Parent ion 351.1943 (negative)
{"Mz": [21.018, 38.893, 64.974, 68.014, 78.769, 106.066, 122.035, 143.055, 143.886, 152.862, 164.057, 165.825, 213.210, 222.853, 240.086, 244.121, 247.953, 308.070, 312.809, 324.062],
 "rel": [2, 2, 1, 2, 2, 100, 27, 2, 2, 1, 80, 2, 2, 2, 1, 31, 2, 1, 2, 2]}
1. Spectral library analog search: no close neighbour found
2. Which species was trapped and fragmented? [M-H]-
3. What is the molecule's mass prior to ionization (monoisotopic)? 352.2012
4. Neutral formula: C19H24N6O
5. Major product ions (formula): 244.121 C12H14N5O-, 164.057 C6H6N5O-, 106.066 C7H8N-
6. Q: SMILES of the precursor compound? Cc1ccccc1NC1(CNc2nc3c(cnn3C)c(=O)[nH]2)CCCC1
7. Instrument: Bruker timsTOF Pro 2
8. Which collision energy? 60 eV
9. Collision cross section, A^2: 211.0
